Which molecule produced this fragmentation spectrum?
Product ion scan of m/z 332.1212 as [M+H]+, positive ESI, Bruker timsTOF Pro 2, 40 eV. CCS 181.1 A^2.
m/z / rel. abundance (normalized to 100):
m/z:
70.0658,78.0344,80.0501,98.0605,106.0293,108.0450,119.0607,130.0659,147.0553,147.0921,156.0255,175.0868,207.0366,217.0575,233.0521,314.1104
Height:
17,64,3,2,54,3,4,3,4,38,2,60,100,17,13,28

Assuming [M+H]+, what neutral mass results? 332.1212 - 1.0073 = 331.1139 Da.
Exam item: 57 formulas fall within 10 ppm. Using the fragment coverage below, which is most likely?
C12H13N9O3 -0.6 ppm, 100%
C12H21N5O2S2 +0.8 ppm, 100%
C17H15F2N3O2 +2.1 ppm, 100%
C11H17N5O7 +3.4 ppm, 100%
C10H18N7O4P -5.6 ppm, 100%
NOTE: C17H15F2N3O2 and C12H13N9O3 tie on coverage -> reporting C17H15F2N3O2 (+2.1 ppm, RDBE 11)
Taking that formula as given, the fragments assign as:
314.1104 C17H14F2N3O+, loss of water (H2O)
233.0521 C12H7F2N2O+, loss of C5H9NO
217.0575 C12H7F2N2+, loss of C5H9NO2
175.0868 C10H11N2O+, loss of C7H5F2NO
147.0921 C9H11N2+, loss of C8H5F2NO2
106.0293 C6H4NO+, loss of C11H12F2N2O
70.0658 C4H8N+, loss of C13H8F2N2O2; pyrrolinium (proline/pyrrolidine immonium)
These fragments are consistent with N-(3,4-difluorophenyl)-6-(pyrrolidine-1-carbonyl)pyridine-2-carboxamide, C17H15F2N3O2 (Fc1ccc(NC(=O)c2cccc(C(=O)N3CCCC3)n2)cc1F).
